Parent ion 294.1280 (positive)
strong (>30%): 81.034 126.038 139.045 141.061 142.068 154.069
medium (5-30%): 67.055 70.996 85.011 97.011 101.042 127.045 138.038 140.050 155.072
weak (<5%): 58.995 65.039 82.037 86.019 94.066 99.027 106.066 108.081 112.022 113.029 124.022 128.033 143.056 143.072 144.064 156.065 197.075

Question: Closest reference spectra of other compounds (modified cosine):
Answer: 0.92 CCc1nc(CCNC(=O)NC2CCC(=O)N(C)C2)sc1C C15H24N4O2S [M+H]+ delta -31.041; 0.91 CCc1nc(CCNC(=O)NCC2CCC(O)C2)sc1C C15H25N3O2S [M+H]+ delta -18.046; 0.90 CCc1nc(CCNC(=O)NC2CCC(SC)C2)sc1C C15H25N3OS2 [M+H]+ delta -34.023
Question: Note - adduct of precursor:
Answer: [M+H]+
Question: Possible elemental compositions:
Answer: C22H15N (+0.9 ppm), C14H19N3O2S (+3.2 ppm), C11H17F2N3O4 (+6.9 ppm), C15H20NO3P (+9.0 ppm), C11H15N7O3 (-9.9 ppm); 28 CHNOPSFCl formulas within 10 ppm
Question: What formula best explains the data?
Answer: C14H19N3O2S
Question: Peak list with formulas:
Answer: 154.069 C8H12NS+; 141.061 C7H11NS+; 139.045 C7H9NS+
Question: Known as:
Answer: 3-[2-(4-ethyl-5-methyl-1,3-thiazol-2-yl)ethyl]-1-[(furan-2-yl)methyl]urea
Question: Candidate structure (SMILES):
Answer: CCc1nc(CCNC(=O)NCc2ccco2)sc1C
Question: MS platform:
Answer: Bruker timsTOF Pro 2
Question: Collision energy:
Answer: 60 eV
Question: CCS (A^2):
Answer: 168.1
